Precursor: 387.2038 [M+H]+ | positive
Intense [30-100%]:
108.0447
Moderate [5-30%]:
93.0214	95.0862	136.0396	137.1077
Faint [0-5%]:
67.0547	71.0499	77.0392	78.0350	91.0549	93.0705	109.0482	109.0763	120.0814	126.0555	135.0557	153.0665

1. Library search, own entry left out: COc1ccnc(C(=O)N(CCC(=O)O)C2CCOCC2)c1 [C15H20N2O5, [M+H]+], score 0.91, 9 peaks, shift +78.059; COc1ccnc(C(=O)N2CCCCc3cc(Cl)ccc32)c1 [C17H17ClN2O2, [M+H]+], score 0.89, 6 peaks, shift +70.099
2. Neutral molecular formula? C20H26N4O4
3. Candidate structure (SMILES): COc1ccnc(C(=O)NC2(c3noc(C4CCCO4)n3)CCCCCC2)c1
4. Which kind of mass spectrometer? Bruker timsTOF Pro 2
5. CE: 60 eV
6. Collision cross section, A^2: 195.9
